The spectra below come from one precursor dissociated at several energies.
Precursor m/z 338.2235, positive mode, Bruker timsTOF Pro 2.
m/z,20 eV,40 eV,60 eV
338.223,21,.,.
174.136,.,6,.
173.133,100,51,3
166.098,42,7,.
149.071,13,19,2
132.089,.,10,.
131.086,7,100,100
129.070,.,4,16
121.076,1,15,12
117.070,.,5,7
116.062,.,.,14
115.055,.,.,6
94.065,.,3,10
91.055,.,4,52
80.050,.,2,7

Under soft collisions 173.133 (C13H17+) leads; under hard collisions 131.086 (C10H11+) leads.
ADDUCT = [M+H]+
FRAGMENTS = 173.133 C13H17+, 166.098 C8H12N3O+, 149.071 C8H9N2O+, 131.086 C10H11+, 129.070 C10H9+, 121.076 C7H9N2+, 116.062 C9H8+, 91.055 C7H7+
FORMULA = C21H27N3O
SMILES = CC(C)c1ccc2c(c1)C(NC(=O)C1CC1c1cnn(C)c1)CCC2
